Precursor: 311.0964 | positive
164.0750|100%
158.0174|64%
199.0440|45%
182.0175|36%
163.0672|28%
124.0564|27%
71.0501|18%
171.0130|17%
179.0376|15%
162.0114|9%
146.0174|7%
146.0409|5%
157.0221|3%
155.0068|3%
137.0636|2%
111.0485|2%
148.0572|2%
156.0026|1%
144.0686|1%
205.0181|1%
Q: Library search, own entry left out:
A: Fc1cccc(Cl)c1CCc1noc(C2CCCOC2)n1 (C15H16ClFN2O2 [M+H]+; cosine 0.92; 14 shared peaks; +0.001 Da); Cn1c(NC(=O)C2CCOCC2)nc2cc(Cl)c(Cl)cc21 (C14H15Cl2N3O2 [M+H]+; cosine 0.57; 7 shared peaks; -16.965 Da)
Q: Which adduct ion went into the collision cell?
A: [M+H]+
Q: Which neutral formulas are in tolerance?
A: C15H16ClFN2O2 (+2.2 ppm), C9H18ClF3N2O4 (-5.1 ppm), C13H20F2O2S2 (+6.0 ppm), C12H16F2O7 (+8.8 ppm), C10H14ClF3N6 (-9.5 ppm); 56 CHNOPSFCl formulas within 10 ppm
Q: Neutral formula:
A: C15H16ClFN2O2
Q: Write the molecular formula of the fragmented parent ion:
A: C15H17ClFN2O2+
Q: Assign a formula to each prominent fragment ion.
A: 199.0440 C9H9ClFN2+; 164.0750 C9H9FN2+; 163.0672 C9H8FN2+; 157.0221 C8H7ClF+; 71.0501 C4H7O+
Q: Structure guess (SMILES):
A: n1c(CCc2c(F)cccc2Cl)noc1CC1CCCO1
Q: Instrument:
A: Bruker timsTOF Pro 2
Q: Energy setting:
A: 40 eV
Q: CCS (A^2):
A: 161.8
